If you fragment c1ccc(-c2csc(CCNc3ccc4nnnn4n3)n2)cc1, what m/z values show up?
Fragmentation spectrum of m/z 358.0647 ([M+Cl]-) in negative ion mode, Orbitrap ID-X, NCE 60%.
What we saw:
57.9751 (7);
78.0217 (38);
117.0451 (20);
133.0108 (11);
173.0293 (8) C10H7NS-;
174.0374 (100) C10H8NS-
